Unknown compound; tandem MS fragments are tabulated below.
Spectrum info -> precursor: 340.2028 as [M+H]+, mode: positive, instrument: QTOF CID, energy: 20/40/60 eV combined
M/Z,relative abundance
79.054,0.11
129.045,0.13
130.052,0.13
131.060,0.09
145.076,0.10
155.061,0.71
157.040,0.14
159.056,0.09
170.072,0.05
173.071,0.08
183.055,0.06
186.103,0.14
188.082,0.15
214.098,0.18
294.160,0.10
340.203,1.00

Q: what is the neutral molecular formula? C20H25N3O2. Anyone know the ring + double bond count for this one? 10. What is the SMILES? CCOC1CC(N(C)C(=O)c2ccnc3ccncc23)C12CCCC2.
